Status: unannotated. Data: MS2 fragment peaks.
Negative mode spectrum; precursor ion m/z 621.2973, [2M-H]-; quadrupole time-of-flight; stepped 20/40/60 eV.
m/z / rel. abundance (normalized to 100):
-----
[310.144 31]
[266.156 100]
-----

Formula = C19H21NO3
Rdbe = 10
Smiles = CC(C)c1ccccc1C(=O)Nc1cccc(C(C)C(=O)O)c1
